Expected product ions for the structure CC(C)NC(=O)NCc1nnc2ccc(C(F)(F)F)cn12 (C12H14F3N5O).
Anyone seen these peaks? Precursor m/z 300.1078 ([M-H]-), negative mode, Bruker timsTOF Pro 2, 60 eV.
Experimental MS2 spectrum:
89.013:210 89.015:105 94.009:72 95.005:342 116.026:999[C6H2N3-] 119.005:408 126.009:49 127.033:27 139.011:228 146.016:170[C7HFN3-] 159.019:44 161.031:60 175.041:29[C8H4FN4-] 186.027:39[C7H3F3N3-]
